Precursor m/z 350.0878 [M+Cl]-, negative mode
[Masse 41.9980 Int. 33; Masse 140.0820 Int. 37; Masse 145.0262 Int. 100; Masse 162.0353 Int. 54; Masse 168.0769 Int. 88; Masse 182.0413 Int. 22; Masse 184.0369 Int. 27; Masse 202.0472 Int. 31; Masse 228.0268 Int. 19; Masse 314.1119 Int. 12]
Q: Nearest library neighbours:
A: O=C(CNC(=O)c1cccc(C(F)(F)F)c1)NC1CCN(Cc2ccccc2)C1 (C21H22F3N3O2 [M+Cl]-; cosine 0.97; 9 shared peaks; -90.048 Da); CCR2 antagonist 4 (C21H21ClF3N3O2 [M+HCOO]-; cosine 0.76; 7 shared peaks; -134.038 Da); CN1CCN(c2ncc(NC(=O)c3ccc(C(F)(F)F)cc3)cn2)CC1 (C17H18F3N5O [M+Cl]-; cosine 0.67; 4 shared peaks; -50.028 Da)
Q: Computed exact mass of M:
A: 315.1195
Q: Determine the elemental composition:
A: C14H16F3N3O2
Q: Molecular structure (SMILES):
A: O=C(CNC(=O)c1cccc(C(F)(F)F)c1)NC1CCNC1
Q: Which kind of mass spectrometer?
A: Orbitrap ID-X
Q: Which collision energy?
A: NCE 60%
